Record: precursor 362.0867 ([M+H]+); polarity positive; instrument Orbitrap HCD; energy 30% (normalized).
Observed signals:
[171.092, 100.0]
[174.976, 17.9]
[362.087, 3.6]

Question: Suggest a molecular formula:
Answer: C18H14ClF2N3O
Question: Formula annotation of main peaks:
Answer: 174.976 C7H2ClF2O+, 171.092 C11H11N2+
Question: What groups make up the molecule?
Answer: amide, benzene ring, pyrazole, aryl fluoride, aryl chloride
Question: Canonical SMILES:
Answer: O=C(NCCc1ccn(-c2ccccc2)n1)c1cc(F)c(F)cc1Cl
